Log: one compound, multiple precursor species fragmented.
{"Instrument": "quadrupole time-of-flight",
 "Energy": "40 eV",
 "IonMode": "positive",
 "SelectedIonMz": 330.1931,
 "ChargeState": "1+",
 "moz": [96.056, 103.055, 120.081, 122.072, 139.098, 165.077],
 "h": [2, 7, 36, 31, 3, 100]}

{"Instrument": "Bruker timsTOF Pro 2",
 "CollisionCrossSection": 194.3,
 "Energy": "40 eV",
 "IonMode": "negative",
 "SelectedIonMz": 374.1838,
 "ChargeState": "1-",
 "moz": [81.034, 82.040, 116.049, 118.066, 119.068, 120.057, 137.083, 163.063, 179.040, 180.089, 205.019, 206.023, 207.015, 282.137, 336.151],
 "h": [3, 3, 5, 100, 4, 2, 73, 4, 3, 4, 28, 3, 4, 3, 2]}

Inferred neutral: 329.1858 from 330.1931 as [M+H]+, 329.1856 from 374.1838 as [M+HCOO]-
Anyone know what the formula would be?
C17H23N5O2
Can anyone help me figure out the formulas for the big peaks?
from the [M+H]+ precursor, 165.077 C7H9N4O+; 122.072 C6H8N3+; 120.081 C8H10N+; 103.055 C8H7+
Substance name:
1-(2-ethoxy-2-phenylethyl)-3-{5H,6H,7H,8H-[1,2,4]triazolo[1,5-a]pyridin-6-yl}urea
Identify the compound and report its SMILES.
CCOC(CNC(=O)NC1CCc2ncnn2C1)c1ccccc1
